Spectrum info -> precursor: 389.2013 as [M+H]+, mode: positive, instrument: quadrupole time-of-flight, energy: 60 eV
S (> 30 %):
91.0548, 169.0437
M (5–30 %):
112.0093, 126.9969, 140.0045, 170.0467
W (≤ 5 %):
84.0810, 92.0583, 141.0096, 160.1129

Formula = C20H28N4O2S
Smiles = c1ccccc1CN1CCC(O)(CN(C)C(=O)Nc2ncc(CCC)s2)C1
